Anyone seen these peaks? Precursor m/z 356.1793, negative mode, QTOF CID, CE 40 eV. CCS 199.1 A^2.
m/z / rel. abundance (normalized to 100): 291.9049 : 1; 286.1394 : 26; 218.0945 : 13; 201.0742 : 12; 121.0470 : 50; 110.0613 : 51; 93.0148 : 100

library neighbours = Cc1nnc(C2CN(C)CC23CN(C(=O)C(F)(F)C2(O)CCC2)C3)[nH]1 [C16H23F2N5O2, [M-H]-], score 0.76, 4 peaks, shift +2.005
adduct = [M-H]-
formula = C17H25F2N3O3
rdbe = 6
smiles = n1ccn(CC)c1C(NC(=O)C(F)(F)C1(O)CCC1)C1CCOCC1
